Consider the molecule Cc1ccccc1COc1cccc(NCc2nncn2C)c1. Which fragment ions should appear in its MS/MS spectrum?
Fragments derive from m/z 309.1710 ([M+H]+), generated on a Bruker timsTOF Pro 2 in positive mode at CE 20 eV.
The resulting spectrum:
strong (>30%): 84.056 226.123 309.171
medium (5-30%): 105.071
weak (<5%): 188.118
CCS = 168.5
